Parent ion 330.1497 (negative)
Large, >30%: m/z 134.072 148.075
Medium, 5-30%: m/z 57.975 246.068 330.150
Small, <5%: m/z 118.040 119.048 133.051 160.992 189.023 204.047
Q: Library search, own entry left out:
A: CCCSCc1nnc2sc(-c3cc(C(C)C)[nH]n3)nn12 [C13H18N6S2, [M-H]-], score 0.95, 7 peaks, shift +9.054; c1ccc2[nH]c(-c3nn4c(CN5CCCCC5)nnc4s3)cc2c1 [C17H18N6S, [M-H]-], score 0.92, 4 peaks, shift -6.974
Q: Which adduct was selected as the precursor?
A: [M-H]-
Q: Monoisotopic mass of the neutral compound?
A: 331.1579
Q: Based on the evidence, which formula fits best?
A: C15H21N7S
Q: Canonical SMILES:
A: CC(C)c1cc(-c2nn3c(CN4CCCCC4)nnc3s2)n[nH]1
Q: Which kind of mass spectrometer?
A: Orbitrap ID-X
Q: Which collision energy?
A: NCE 45
